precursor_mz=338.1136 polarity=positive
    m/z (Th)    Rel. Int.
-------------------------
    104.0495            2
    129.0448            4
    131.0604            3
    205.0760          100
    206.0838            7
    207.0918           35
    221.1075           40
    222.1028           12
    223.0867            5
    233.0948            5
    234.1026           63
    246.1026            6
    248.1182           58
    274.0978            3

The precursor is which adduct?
[M+H]+
Neutral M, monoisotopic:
337.1063
Which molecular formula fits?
C18H15N3O4
Which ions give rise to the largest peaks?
248.1182 C16H14N3+, 246.1026 C16H12N3+, 234.1026 C15H12N3+, 222.1028 C14H12N3+, 207.0918 C14H11N2+, 206.0838 C14H10N2+, 205.0760 C14H9N2+, 129.0448 C8H5N2+
Unsaturation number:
13
Inferred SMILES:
O=C(O)CC(Nc1nc(-c2ccccc2)nc2ccccc12)C(=O)O
Instrument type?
Orbitrap ID-X
Which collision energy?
NCE 60%
